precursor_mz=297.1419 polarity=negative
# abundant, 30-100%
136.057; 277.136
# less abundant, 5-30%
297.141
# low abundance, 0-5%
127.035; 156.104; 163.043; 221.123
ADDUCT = [M-H]-
NEUTRAL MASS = 298.1493
FORMULA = C15H20F2N2O2
PRECURSOR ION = C15H19F2N2O2-
SMILES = CC1(C)OCCC1NC(=O)NCc1ccc(C(F)F)cc1
INSTRUMENT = Bruker timsTOF Pro 2
COLLISION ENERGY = 20 eV
CCS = 174.3
